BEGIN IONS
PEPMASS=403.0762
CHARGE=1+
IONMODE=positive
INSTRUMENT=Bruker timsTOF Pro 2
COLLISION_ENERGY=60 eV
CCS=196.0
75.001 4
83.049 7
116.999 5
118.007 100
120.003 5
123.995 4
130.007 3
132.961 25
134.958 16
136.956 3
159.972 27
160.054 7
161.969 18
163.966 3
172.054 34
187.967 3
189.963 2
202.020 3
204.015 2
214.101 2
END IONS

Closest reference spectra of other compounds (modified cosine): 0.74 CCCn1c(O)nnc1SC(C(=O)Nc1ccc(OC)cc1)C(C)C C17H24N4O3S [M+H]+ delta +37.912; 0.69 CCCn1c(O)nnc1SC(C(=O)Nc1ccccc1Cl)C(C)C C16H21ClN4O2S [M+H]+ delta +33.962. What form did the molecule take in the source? [M+H]+. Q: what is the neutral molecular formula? C16H20Cl2N4O2S. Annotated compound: N-(2,5-dichlorophenyl)-2-[(5-hydroxy-4-propyl-4H-1,2,4-triazol-3-yl)sulfanyl]-3-methylbutanamide. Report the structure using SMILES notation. CCCn1c(O)nnc1SC(C(=O)Nc1cc(Cl)ccc1Cl)C(C)C.
